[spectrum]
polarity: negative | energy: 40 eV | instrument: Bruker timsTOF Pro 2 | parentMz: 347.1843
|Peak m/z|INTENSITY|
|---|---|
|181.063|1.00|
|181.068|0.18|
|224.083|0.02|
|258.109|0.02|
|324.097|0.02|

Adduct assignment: [M-H]-
Exact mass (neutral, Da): 348.1910
Possible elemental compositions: C16H24N6O3 (+1.7 ppm), C15H29ClN4O3 (-3.6 ppm), C11H24F4N6O2 (+5.4 ppm); 37 CHNOPSFCl formulas within 10 ppm
Give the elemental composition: C16H24N6O3
Q: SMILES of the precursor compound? CC(C)c1noc(C(NC(=O)Nc2ccn(C)n2)C2CCOCC2)n1
Annotated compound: 3-(1-methyl-1H-pyrazol-3-yl)-1-[(oxan-4-yl)[3-(propan-2-yl)-1,2,4-oxadiazol-5-yl]methyl]urea
